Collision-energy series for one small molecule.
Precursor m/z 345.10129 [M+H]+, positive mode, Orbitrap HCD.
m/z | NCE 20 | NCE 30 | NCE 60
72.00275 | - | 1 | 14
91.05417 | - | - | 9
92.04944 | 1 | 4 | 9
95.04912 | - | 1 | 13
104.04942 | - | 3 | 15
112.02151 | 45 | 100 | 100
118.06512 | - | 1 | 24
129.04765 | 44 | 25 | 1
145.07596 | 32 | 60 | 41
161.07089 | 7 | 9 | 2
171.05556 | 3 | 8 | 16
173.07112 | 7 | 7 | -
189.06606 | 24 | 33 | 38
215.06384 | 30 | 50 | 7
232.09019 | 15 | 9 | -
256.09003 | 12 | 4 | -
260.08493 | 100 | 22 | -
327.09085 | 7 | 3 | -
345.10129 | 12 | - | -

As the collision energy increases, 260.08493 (C13H14N3OS+) gives way to 112.02151 (C5H6NS+) as the dominant ion.
1. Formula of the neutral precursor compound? C16H16N4O3S
2. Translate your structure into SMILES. Cc1csc(CNC(=O)C2CC(C(=O)O)=NN2c2ccccc2)n1
